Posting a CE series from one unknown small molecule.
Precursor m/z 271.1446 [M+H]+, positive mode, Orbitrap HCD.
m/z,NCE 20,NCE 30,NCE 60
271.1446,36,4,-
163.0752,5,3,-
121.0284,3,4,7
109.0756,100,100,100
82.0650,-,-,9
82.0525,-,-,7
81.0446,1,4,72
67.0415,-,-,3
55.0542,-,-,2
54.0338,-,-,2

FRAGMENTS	109.0756 C6H9N2+, 81.0446 C4H5N2+
FORMULA	C16H18N2O2
SMILES	O=C(c1ccc(OCCCc2cnc[nH]2)cc1)C1CC1
NAME	ciproxifan
